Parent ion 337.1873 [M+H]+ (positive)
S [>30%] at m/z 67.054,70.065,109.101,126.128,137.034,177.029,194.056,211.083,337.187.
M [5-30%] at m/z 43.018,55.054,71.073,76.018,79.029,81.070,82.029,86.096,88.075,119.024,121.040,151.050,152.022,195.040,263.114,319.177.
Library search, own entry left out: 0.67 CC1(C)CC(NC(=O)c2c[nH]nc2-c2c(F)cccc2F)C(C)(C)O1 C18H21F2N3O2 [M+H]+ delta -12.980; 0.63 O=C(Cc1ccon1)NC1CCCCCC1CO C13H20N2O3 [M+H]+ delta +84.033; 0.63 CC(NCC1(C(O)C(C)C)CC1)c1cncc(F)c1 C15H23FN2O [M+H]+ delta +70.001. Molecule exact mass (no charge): 336.1798. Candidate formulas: C16H24N4O4 (+0.8 ppm), C10H25N8O3P (+3.9 ppm), C11H24F4N4O3 (+4.7 ppm); 16 CHNOPSFCl formulas within 5 ppm. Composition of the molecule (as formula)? C16H24N4O4. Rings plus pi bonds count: 7. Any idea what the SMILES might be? c1(OC)ncc(NC(=O)NC2CC(C)(C)OC2(C)C)cc1C(N)=O. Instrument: Orbitrap ID-X, MSn scans merged into one pseudo-MS2. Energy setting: NCE 20/30/40/60 merged.
